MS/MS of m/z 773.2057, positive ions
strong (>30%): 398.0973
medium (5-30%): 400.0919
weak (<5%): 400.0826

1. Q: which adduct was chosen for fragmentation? [2M+Na]+
2. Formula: C18H21N3O2S2
3. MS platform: Bruker timsTOF Pro 2
4. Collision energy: 20 eV
5. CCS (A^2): 274.6
